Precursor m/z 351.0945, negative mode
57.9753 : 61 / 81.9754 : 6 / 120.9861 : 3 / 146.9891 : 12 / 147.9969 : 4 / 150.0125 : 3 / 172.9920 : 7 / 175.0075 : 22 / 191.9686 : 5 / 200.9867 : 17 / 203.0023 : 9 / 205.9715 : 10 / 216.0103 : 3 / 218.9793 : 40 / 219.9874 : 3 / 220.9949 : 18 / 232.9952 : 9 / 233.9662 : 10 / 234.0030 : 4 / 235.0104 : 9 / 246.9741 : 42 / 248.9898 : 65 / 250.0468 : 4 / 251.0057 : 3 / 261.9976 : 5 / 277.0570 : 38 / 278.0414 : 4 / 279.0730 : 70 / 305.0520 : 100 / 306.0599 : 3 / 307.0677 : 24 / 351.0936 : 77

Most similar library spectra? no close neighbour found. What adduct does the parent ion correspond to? [M-H]-. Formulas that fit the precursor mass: C15H20N4O2S2 (-2.8 ppm), C22H18ClFO (-3.5 ppm), C11H23ClF2N2O4S (-4.9 ppm); 57 CHNOPSFCl formulas within 5 ppm. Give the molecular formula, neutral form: C15H20N4O2S2. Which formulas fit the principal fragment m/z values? 307.0677 C13H15N4OS2-; 305.0520 C13H13N4OS2-; 279.0730 C12H15N4S2-; 248.9898 C9H5N4OS2-; 246.9741 C9H3N4OS2-; 235.0104 C9H7N4S2-; 220.9949 C8H5N4S2-; 218.9793 C8H3N4S2-. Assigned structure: n1c(SC)nc2c3c(c(C(=O)OCC)sc13)NCN2CCCC. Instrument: Orbitrap ID-X, MSn scans merged into one pseudo-MS2. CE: NCE 20/30/40/60 merged.
